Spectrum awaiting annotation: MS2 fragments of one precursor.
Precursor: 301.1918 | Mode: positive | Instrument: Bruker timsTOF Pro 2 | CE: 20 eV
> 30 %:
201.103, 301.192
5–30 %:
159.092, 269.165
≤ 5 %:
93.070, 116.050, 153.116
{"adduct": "[M+H]+", "formula": "C18H24N2O2", "smiles": "COC1CCCC1C1COCCN1Cc1cccc(C#N)c1"}
